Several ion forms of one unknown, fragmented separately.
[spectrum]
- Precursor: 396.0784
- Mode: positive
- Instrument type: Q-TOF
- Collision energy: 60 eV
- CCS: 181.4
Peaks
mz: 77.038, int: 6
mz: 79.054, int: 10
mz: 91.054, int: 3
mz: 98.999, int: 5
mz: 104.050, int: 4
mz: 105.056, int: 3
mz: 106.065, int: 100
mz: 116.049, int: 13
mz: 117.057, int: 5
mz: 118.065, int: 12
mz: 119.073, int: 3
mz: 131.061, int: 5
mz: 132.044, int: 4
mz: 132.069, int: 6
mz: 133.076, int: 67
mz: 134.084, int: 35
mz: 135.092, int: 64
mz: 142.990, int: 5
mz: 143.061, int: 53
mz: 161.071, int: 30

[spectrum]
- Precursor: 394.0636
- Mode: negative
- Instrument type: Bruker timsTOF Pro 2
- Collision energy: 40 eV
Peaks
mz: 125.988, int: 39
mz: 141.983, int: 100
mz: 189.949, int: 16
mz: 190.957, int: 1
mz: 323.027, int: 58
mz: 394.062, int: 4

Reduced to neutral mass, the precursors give 395.0711 from 396.0784 as [M+H]+; 395.0709 from 394.0636 as [M-H]-.
FORMULA	C17H18ClN3O4S
FRAGMENTS	from the [M+H]+ precursor, 143.061 C9H7N2+; 135.092 C8H11N2+; 134.084 C8H10N2+; 133.076 C8H9N2+; 106.065 C7H8N+
SMILES	CCNC(=O)N1CCc2ccc(NS(=O)(=O)c3cccc(Cl)c3O)cc21
